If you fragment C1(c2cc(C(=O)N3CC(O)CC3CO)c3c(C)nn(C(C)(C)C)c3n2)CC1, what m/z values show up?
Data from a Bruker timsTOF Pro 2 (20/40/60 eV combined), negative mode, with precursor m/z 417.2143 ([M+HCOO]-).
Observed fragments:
171.080;0.13
228.150;0.39
272.140;0.30
313.168;0.05
323.188;0.15
371.209;1.00
417.214;0.20
